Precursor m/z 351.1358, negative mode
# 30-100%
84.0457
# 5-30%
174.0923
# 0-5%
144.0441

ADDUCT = [M-H]-
FORMULA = C20H20N2O4
PRECURSOR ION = C20H19N2O4-
FRAGMENTS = 174.0923 C11H12NO-, 84.0457 C4H6NO-
SMILES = O=C(O)c1cccc(C(=O)NCc2cccc(CN3CCCC3=O)c2)c1
INSTRUMENT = Bruker timsTOF Pro 2
COLLISION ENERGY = 60 eV
CCS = 187.0
